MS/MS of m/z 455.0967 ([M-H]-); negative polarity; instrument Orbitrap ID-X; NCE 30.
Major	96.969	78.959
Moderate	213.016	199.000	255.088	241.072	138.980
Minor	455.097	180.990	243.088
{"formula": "C17H21N4O9P", "smiles": "c1(C)cc2c(cc1C)nc1c(=O)[nH]c(=O)nc-1n2CC(O)C(O)C(O)COP(=O)(O)O", "name": "flavin mononucleotide", "reported_from": "Homo sapiens"}
